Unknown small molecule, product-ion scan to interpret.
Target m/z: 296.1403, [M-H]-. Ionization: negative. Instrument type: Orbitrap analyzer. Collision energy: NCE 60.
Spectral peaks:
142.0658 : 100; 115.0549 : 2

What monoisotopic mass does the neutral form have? 297.1477
Molecular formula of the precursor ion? C17H18N3O2-
Assigned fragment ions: 142.0658 C10H8N-
Give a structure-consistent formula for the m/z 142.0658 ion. C10H8N-
If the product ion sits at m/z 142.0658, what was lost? C7H10N2O2
Formula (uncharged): C17H19N3O2
Equivalents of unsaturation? 10
Structural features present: amide, urea, benzene ring, pyrrolidine
Enter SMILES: O=C(NCC(=O)N1CCCC1)Nc1ccc2ccccc2c1
